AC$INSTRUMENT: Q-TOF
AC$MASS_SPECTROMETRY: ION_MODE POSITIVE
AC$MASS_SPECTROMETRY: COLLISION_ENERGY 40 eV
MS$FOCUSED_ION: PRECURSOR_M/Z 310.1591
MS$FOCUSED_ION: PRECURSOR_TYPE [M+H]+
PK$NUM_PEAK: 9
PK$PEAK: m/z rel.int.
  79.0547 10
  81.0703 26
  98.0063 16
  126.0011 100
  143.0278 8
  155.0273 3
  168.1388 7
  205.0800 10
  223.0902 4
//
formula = C15H23N3O2S
smiles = Cc1cc(C(=O)NC2CC(N3CCOCC3)C2(C)C)ns1
